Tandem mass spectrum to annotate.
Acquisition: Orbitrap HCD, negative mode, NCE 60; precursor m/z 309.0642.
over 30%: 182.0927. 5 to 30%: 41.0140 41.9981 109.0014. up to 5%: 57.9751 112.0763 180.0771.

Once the [M-H]- adduct is accounted for, M = 309.0642 + 1.0073 = 310.0715 Da.
Formula: C10H13F3N4O2S, +1.1 ppm, RDBE 5 (one of 35 candidates at 5 ppm).
Peak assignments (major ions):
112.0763 C6H10NO-, loss of C4H2F3N3OS
41.9981 CNO-, loss of C9H12F3N3OS; cyanate
41.0140 CHN2-, loss of C9H11F3N2O2S
These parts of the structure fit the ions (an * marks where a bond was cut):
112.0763 *N1CCC(CO)CC1
Answer: C10H13F3N4O2S, O=C(Nc1nnc(C(F)(F)F)s1)N1CCC(CO)CC1
